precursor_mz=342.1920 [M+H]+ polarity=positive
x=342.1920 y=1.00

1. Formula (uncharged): C18H23N5O2
2. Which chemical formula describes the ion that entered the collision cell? C18H24N5O2+
3. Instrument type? Orbitrap ID-X
4. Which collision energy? NCE 20%
